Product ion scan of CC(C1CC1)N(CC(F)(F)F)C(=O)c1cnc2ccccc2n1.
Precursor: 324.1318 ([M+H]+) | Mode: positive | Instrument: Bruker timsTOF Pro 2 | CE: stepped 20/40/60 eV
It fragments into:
324.132: 44%; 256.070: 58%; 228.075: 5%; 166.084: 18%; 159.056: 11%;
131.061: 100%; 130.050: 5%; 129.045: 6%; 104.050: 12%; 102.034: 2%;
77.039: 5%
Ion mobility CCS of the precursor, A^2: 170.3
